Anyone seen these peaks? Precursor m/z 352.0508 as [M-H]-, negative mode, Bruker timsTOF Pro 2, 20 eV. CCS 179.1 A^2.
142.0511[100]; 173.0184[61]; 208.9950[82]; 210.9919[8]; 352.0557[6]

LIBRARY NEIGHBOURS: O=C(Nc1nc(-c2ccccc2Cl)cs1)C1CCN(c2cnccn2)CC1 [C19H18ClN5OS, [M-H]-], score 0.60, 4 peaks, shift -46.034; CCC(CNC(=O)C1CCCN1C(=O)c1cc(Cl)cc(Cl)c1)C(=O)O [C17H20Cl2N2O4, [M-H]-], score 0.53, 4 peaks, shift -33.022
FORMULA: C15H16ClN3O3S
PRECURSOR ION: C15H15ClN3O3S-
FRAGMENTS: 208.9950 C9H6ClN2S-, 173.0184 C9H5N2S-, 142.0511 C6H8NO3-
RDBE: 9
SMILES: O=C(Nc1cccnc1-c1ccc(Cl)s1)NC1(CO)CCOC1
